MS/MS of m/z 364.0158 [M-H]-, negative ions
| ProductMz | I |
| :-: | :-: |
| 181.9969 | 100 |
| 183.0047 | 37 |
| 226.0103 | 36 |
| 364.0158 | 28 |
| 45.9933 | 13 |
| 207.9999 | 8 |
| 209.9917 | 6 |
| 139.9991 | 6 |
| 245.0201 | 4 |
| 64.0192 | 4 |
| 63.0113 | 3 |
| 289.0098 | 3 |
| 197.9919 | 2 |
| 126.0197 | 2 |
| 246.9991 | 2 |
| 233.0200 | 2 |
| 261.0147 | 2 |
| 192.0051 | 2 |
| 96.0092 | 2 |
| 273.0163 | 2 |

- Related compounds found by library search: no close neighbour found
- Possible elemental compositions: C11H2F3N9O3 (-0.5 ppm), C13H5F6N3O3 (-1.2 ppm), C12H7N5O9 (-3.6 ppm), C8H8F5N5O4S (+3.7 ppm); 71 CHNOPSFCl formulas within 5 ppm
- Top-ranked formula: C12H7N5O9
- What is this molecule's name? Nifursol
- Can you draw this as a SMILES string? O=C(NN=Cc1ccc([N+](=O)[O-])o1)c1cc([N+](=O)[O-])cc([N+](=O)[O-])c1O
- Instrument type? Orbitrap ID-X
- CE: 30% (normalized)
